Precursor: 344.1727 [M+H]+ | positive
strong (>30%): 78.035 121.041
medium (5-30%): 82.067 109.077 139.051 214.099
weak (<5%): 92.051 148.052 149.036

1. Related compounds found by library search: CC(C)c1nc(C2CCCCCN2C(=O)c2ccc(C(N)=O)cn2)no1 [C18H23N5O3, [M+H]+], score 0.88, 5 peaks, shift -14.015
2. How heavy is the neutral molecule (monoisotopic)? 343.1644
3. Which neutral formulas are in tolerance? C16H29Cl2F2N (+2.7 ppm), C17H21N5O3 (+2.9 ppm), C12H30ClN5S2 (+6.7 ppm), C15H20F3N5O (+10.0 ppm); 42 CHNOPSFCl formulas within 10 ppm
4. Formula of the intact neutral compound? C17H21N5O3
5. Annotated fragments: 121.041 C6H5N2O+; 109.077 C6H9N2+; 78.035 C5H4N+
6. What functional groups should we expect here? amide; pyridine
7. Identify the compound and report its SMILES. CC(C)c1nc(C2(NC(=O)c3ccc(C(N)=O)cn3)CCCC2)no1
8. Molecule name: N2-{1-[5-(propan-2-yl)-1,2,4-oxadiazol-3-yl]cyclopentyl}pyridine-2,5-dicarboxamide
9. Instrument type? Bruker timsTOF Pro 2
10. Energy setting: 60 eV
11. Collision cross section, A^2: 186.8
